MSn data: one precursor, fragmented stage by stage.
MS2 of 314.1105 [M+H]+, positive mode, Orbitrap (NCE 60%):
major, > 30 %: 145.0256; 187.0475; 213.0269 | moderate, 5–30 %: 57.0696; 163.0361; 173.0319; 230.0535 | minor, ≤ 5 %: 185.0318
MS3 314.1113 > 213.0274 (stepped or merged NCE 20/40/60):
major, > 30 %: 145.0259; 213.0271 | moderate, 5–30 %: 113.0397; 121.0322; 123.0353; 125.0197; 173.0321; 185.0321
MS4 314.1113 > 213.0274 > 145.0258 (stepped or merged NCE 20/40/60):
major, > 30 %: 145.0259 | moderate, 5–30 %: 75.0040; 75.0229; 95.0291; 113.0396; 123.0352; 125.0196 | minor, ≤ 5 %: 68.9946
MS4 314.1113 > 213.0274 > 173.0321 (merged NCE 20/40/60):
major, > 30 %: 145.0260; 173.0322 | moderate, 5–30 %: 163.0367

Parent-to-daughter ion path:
C14H15F3N3O2+ -(C5H11NO)-> C9H4F3N2O+ -(C2N2O)-> C7H4F3+
C14H15F3N3O2+ -(C5H11NO)-> C9H4F3N2O+ -(C2O)-> C7H4F3N2+
1. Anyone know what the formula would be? C14H14F3N3O2
2. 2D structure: CCCCC(=O)Nc1nnc(-c2ccc(C(F)(F)F)cc2)o1
